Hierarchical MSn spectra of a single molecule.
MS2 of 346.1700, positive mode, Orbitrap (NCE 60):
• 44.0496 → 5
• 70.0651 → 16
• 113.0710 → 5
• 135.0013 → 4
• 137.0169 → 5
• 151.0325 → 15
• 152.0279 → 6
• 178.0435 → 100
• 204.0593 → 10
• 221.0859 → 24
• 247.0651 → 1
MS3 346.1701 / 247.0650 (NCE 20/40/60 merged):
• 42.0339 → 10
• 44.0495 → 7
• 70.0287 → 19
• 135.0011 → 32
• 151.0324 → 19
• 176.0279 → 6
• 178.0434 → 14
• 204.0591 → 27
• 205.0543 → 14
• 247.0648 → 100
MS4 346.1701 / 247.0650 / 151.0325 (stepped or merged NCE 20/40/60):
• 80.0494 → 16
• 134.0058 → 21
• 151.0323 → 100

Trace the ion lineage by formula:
C17H24N5OS+, minus C6H13N gives C11H11N4OS+
PRECURSOR_TYPE: [M+H]+. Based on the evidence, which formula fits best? C17H23N5OS. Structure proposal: O=C(NC1CCCCC1)N1CCN(c2ncnc3sccc23)CC1.
